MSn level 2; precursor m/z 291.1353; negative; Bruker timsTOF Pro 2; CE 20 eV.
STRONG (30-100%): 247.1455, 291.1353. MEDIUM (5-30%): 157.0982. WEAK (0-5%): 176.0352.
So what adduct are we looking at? [M-H]-
Give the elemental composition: C15H20N2O4
Top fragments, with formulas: 247.1455 C14H19N2O2-, 176.0352 C9H6NO3-, 157.0982 C7H13N2O2-
Which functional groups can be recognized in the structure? carboxylic acid; urea; benzene ring
Structure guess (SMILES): CN(C(=O)NCc1ccc(C(=O)O)cc1)C1CCOCC1
